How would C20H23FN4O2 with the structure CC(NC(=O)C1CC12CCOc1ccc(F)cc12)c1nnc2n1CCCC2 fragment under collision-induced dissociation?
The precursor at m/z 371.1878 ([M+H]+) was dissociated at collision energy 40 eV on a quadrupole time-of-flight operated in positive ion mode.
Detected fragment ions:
MAJOR, above 30% of base peak at m/z 124.088 150.103 167.130.
MODERATE, 5-30% at m/z 205.067 [C12H10FO2+] 177.072 [C11H10FO+] 149.041 [C9H6FO+].
MINOR, below 5% at m/z 149.077 [C10H10F+] 162.048 129.071 108.057 159.061 [C11H8F+] 371.189 [C20H24FN4O2+] 187.056 [C12H8FO+].
Collision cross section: 194.6
